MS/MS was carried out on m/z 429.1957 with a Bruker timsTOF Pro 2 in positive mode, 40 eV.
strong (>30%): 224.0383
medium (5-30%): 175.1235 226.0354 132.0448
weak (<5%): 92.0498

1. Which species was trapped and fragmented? [M+H]+
2. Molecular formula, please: C22H28N4O3S
3. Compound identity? 4-(1,1-dioxo-1lambda6,2-thiazolidin-2-yl)-N-methyl-N-{1-[(pyridin-4-yl)methyl]piperidin-4-yl}benzamide
4. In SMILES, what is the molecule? CN(C(=O)c1ccc(N2CCCS2(=O)=O)cc1)C1CCN(Cc2ccncc2)CC1
